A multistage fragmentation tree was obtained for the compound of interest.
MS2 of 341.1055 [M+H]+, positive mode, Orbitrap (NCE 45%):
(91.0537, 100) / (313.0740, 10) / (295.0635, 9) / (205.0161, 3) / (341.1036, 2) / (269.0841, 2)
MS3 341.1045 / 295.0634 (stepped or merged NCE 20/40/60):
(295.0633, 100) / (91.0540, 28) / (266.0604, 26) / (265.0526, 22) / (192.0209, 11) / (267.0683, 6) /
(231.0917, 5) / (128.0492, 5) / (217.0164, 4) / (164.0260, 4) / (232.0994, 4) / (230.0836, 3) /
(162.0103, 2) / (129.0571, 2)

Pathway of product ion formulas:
C19H18ClN2O2+, minus C2H6O gives C17H12ClN2O+
{"formula": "C19H17ClN2O2", "smiles": "CCOC(=O)c1cnc2c(Cl)cccc2c1NCc1ccccc1"}
